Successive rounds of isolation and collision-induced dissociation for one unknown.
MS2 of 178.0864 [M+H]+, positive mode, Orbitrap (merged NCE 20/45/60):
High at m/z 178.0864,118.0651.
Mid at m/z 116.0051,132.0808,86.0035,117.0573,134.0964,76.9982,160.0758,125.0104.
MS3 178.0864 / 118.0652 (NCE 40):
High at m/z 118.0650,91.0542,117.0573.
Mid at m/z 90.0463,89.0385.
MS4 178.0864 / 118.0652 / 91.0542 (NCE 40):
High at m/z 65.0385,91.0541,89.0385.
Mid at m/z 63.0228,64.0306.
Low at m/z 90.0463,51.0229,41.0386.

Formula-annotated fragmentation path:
C10H12NO2+, minus C2H4O2 gives C8H8N+, minus CHN gives C7H7+
formula: C10H11NO2
smiles: Cc1ccncc1C1CC1C(=O)O
